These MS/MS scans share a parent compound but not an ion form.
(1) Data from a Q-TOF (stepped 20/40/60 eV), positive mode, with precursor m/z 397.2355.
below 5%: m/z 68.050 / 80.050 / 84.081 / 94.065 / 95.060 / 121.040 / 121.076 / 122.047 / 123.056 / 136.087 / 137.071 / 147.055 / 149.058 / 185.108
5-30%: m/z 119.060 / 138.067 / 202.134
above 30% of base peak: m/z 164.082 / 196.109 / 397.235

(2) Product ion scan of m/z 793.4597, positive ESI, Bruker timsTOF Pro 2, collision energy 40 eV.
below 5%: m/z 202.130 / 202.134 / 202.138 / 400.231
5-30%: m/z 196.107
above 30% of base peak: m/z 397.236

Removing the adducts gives 396.2282 from 397.2355 as [M+H]+; 396.2262 from 793.4597 as [2M+H]+.
{"formula": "C21H28N6O2", "fragments": "from the [M+H]+ precursor, 202.134 C12H16N3+; 196.109 C9H14N3O2+; 164.082 C8H10N3O+; 138.067 C6H8N3O+; 119.060 C7H7N2+", "smiles": "COCCn1nc(C)c(NC(=O)N2CCC(c3c[nH]c4ncccc34)CC2)c1C", "name": "N-[1-(2-methoxyethyl)-3,5-dimethyl-1H-pyrazol-4-yl]-4-{1H-pyrrolo[2,3-b]pyridin-3-yl}piperidine-1-carboxamide"}
